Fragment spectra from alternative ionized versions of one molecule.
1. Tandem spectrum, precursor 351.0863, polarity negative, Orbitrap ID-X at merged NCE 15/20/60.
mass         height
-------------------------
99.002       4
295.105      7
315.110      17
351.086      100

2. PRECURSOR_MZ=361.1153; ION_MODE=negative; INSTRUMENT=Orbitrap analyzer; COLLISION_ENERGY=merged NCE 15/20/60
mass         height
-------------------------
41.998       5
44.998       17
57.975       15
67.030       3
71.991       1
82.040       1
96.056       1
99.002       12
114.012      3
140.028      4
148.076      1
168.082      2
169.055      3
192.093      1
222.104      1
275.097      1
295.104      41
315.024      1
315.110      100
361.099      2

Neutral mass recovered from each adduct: 316.1169 from 351.0863 as [M+Cl]-; 316.1171 from 361.1153 as [M+HCOO]-.
formula: C13H18F2N4OS
fragments: from the [M+HCOO]- precursor, 315.110 C13H17F2N4OS-; 295.104 C13H16FN4OS-; 41.998 CNO-
smiles: C1CC(C(=O)NC2CN(c3nnc(C)s3)C2)CCC1(F)F
